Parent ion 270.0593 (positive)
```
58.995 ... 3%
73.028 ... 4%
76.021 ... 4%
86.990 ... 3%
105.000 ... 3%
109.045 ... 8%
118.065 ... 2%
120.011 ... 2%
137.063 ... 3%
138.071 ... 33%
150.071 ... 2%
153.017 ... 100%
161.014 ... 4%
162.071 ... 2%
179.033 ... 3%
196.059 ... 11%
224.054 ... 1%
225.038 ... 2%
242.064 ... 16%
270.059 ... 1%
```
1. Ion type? [M+H]+
2. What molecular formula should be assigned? C12H12FNO3S
3. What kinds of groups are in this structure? carboxylic acid, lactam, thioether, benzene ring, aryl fluoride
4. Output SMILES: Fc1ccc(CC2SCC(C(=O)O)NC2=O)cc1
5. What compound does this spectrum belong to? 6-(4-fluorobenzyl)-5-oxothiomorpholine-3-carboxylic acid
6. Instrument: Orbitrap ID-X
7. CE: NCE 30
